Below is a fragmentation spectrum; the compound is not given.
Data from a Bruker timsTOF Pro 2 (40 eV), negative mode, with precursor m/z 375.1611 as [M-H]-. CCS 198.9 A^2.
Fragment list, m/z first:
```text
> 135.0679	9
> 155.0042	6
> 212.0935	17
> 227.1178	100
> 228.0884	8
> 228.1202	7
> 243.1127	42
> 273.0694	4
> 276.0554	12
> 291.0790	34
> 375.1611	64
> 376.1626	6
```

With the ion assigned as [M-H]-, the free molecule has mass 375.1611 + 1.0073 = 376.1684.
Got 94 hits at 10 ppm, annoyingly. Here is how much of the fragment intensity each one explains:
C17H24N6O2S +0.6 ppm, 98%
C13H29FN2O7S +1.1 ppm, 94%
C19H25ClN4O2 +4.7 ppm, 92%
Fragment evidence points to C17H24N6O2S; deviation +0.6 ppm, 9 rings plus double bonds.
Main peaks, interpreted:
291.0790 C12H13N5O2S-, loss of C5H10N
276.0554 C11H10N5O2S-, loss of C6H13N
212.0935 C11H10N5-, loss of C6H13NO2S
135.0679 C6H7N4-, loss of C11H16N2O2S
Hit: N-[(5-cyclopropyl-4-methyl-4H-1,2,4-triazol-3-yl)methyl]-5-(piperidine-1-sulfonyl)pyridin-2-amine, C17H24N6O2S, Cn1c(CNc2ccc(S(=O)(=O)N3CCCCC3)cn2)nnc1C1CC1
